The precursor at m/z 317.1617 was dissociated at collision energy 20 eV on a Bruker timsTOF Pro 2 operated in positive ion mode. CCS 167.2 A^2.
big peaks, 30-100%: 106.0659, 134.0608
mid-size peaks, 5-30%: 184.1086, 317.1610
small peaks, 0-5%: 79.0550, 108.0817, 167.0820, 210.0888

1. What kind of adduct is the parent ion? [M+H]+
2. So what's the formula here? C16H20N4O3
3. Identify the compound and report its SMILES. n1(C)cc(OC2COCC2NC(=O)c2[nH]ccc2C2CC2)cn1
